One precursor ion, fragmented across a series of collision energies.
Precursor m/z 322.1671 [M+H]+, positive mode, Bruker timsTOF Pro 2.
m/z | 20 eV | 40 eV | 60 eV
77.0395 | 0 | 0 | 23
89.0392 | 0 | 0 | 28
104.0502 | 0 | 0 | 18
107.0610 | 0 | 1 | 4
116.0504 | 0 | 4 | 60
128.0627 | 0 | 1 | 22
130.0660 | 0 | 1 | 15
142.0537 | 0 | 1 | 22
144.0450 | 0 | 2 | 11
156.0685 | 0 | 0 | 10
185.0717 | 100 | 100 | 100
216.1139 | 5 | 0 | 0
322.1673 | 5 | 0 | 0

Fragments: 185.0717 C11H9N2O+, 156.0685 C10H8N2+, 142.0537 C9H6N2+, 77.0395 C6H5+
Formula: C18H19N5O
Smiles: Cc1nn(-c2ccccc2)cc1C(=O)N(C)CCc1cnccn1
Name: N,3-dimethyl-1-phenyl-N-[2-(pyrazin-2-yl)ethyl]-1H-pyrazole-4-carboxamide
